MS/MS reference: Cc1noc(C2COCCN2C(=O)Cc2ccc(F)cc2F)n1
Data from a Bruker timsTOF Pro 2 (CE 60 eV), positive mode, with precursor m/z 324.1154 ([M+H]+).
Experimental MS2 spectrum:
# Abundant [over 30%]
127.0363 [C7H5F2+] / 86.0605 [C4H8NO+]
# Less abundant [5 to 30%]
101.0204
# Low abundance [up to 5%]
107.0293 [C7H4F+]
